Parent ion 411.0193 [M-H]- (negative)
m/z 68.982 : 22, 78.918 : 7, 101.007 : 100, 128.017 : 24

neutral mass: 412.0256
formula: C17H18BrFN2O2S
diagnostic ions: 78.918 = bromide
smiles: COCc1ncsc1C(=O)NC(CC1CC1)c1cc(F)cc(Br)c1
instrument: Bruker timsTOF Pro 2
collision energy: 40 eV
ccs: 189.2
